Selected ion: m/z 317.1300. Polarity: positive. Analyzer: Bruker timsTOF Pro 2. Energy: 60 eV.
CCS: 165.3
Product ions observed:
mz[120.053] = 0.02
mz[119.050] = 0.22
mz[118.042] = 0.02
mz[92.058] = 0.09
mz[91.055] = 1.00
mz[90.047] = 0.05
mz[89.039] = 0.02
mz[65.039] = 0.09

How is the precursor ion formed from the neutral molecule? [M+H]+. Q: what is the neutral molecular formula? C17H17FN2O3. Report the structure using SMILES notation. CN(C)C(=O)c1cccc(COc2cccc(F)c2C(N)=O)c1.
